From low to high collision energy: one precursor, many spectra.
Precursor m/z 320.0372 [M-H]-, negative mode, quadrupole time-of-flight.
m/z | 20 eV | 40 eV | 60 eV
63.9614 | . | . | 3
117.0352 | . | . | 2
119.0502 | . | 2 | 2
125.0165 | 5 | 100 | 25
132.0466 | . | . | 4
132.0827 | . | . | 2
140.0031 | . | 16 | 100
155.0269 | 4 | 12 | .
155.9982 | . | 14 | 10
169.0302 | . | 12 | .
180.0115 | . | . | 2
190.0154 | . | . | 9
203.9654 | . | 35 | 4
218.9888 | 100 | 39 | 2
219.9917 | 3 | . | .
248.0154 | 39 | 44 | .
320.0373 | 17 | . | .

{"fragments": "248.0154 C9H11ClNO3S-, 218.9888 C8H8ClO3S-, 203.9654 C7H5ClO3S-, 155.0269 C8H8ClO-, 125.0165 C7H6Cl-", "formula": "C12H16ClNO5S", "smiles": "COc1cc(C)c(S(=O)(=O)N(C)C(C)C(=O)O)cc1Cl"}
